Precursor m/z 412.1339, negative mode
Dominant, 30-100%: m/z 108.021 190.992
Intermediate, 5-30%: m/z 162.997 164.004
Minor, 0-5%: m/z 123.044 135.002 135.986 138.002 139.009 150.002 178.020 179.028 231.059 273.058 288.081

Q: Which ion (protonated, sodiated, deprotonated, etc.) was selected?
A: [M-H]-
Q: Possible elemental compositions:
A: C21H23N3O4S (+0.6 ppm), C15H28ClN3O6S (+5.9 ppm), C17H33ClNO2PS2 (+8.0 ppm); 159 CHNOPSFCl formulas within 10 ppm
Q: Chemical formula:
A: C21H23N3O4S
Q: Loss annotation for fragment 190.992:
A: C13H19NO2
Q: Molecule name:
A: N-(4-methoxy-1,3-benzothiazol-2-yl)-4-(4-methoxyphenoxy)piperidine-1-carboxamide
Q: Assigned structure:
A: COc1ccc(OC2CCN(C(=O)Nc3nc4c(OC)cccc4s3)CC2)cc1
Q: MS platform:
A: Bruker timsTOF Pro 2
Q: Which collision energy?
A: 60 eV
Q: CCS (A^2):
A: 213.2
